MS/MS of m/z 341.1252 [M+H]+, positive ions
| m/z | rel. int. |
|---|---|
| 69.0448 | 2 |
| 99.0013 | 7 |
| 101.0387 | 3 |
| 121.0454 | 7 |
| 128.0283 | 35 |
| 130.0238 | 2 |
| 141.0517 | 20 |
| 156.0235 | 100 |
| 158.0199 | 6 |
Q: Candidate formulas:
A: C9H18ClFN8O3 (+1.4 ppm), C15H18F2N4OS (+2.9 ppm), C9H18ClF5N6 (-6.6 ppm), C14H20N4O4S (-7.7 ppm), C10H21N4O7P (+9.2 ppm); 70 CHNOPSFCl formulas within 10 ppm
Q: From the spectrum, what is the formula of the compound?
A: C15H18F2N4OS
Q: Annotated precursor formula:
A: C15H19F2N4OS+
Q: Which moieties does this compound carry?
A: amide; thioether; benzene ring; aryl fluoride
Q: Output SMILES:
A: Fc1cc(F)ccc1C(C)Sc1nnc(C)n1CC(=O)N(C)C
Q: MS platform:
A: Bruker timsTOF Pro 2
Q: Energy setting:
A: 40 eV
Q: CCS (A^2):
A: 174.0
